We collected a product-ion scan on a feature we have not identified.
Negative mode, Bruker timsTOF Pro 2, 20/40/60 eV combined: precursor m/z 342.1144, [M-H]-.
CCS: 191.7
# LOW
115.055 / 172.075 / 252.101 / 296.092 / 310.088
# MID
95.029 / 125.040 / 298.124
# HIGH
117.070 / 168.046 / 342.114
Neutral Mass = 343.1220
Precursor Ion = C19H17FNO4-
Formula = C19H18FNO4
Smiles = Fc1ccc(OC)c(C(=O)N2CC(C(=O)O)C(c3ccccc3)C2)c1
